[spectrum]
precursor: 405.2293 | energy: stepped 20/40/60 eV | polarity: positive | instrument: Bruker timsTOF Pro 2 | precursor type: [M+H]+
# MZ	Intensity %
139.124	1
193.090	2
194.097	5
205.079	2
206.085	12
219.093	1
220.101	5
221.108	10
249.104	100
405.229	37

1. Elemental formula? C24H28N4O2
2. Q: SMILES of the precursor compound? Cc1ccc(C)c(-n2cnc3cc(C(=O)N4CCCC(CCC(N)=O)C4)ccc32)c1
